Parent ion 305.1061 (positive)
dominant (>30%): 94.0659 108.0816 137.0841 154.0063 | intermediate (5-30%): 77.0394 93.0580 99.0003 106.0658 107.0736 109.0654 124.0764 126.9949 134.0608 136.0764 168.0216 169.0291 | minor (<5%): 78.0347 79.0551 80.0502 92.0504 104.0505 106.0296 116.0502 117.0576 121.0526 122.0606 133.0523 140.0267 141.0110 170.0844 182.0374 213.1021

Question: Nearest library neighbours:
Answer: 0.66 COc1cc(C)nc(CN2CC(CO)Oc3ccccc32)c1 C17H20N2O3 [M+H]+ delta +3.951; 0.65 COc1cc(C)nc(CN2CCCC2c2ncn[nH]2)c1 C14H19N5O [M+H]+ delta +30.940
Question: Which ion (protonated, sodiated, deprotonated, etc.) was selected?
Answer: [M+H]+
Question: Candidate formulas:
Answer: C16H17ClN2O2 (+3.2 ppm), C11H14F6N2O (-7.3 ppm), C10H17F4N2O2P (+8.0 ppm), C11H15ClF2N6 (-8.7 ppm), C9H13F5N4O2 (+9.7 ppm); 52 CHNOPSFCl formulas within 10 ppm
Question: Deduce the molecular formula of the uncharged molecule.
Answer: C16H17ClN2O2
Question: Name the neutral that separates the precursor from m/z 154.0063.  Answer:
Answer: C9H13NO
Question: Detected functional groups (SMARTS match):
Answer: methoxy, aniline nitrogen, benzene ring, pyridine, aryl chloride
Question: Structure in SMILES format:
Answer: COc1cc(C)nc(CN2CCOc3c(Cl)cccc32)c1
Question: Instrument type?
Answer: Bruker timsTOF Pro 2
Question: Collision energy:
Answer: 60 eV
Question: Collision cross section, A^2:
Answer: 170.1
